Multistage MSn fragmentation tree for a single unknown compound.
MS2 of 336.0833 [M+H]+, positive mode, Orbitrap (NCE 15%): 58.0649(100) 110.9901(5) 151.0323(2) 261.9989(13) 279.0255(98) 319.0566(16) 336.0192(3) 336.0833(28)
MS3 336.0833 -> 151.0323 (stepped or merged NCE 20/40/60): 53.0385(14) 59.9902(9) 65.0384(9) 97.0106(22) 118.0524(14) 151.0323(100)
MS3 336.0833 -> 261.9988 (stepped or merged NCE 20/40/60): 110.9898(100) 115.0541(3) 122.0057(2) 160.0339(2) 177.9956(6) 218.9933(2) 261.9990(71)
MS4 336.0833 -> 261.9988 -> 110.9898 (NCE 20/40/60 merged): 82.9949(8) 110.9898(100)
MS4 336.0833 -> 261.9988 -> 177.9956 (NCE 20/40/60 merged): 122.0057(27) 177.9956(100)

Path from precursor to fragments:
C15H18N3O2S2+ -(C8H11NO2S)-> C7H7N2S+
C15H18N3O2S2+ -(C3H10N2)-> C12H8NO2S2+ -(C7H5NOS)-> C5H3OS+
C15H18N3O2S2+ -(C3H10N2)-> C12H8NO2S2+ -(C4H4S)-> C8H4NO2S+
FORMULA	C15H17N3O2S2
SMILES	c1csc(C(=O)Nc2sc3c(c2C(N)=O)CCN(CC)C3)c1
